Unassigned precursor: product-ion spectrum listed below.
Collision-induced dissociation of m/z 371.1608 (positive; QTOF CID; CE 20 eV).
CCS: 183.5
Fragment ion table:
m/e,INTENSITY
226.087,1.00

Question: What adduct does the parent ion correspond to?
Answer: [M+H]+
Question: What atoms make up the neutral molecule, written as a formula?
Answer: C20H22N2O5
Question: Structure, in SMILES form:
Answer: COc1cccc(Nc2ccccc2C(=O)N2CCOC(CC(=O)O)C2)c1
